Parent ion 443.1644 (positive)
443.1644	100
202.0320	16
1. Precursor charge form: [M+H]+
2. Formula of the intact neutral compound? C24H22N6OS
3. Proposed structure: Cc1nc(-c2ccccc2)sc1C(=O)N1CCN(c2ccc(-c3ccncc3)nn2)CC1
4. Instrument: Orbitrap ID-X
5. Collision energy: NCE 20%
